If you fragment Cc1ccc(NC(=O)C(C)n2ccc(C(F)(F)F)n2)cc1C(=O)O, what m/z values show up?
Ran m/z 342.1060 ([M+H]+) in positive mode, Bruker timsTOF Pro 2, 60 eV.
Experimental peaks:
> 30 %: 143.042 117.027. 5–30 %: 123.036 163.048 [C6H6F3N2+] 117.058 119.074 134.096 [C9H12N+] 118.066 95.030 106.066 115.055. ≤ 5 %: 91.055 [C7H7+] 133.087 132.081 178.087 137.033 [C4H4F3N2+] 79.055 77.039 [C6H5+] 130.066 [C9H8N+].
Collision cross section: 174.6
